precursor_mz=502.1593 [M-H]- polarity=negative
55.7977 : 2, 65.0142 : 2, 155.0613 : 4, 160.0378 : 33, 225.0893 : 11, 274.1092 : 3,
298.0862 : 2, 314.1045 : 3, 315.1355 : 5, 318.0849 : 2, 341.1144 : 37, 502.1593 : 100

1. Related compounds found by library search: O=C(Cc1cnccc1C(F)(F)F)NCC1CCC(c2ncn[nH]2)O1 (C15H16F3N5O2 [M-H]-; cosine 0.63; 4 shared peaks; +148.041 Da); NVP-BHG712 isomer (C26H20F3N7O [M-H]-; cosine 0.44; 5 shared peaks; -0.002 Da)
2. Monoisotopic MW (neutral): 503.1681
3. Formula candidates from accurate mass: C15H22F5N9O5 (+0.3 ppm), C22H28ClF6NO3 (+0.8 ppm), C15H30F5N5O4S2 (+1.3 ppm), C25H31Cl2N5S (-2.3 ppm), C26H20F3N7O (-3.1 ppm); 183 CHNOPSFCl formulas within 5 ppm
4. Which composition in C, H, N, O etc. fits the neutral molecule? C26H20F3N7O
5. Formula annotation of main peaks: 315.1355 C18H15N6-; 225.0893 C11H9N6-
6. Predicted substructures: amide, aniline nitrogen, benzene ring, pyridine, pyrazole, pyrimidine, trifluoromethyl
7. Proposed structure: Cc1ccc(C(=O)Nc2cccc(C(F)(F)F)c2)cc1Nc1nc(-c2cccnc2)nc2c1cnn2C
8. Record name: NVP-BHG712
9. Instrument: Orbitrap ID-X
10. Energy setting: NCE 20/45/60 merged
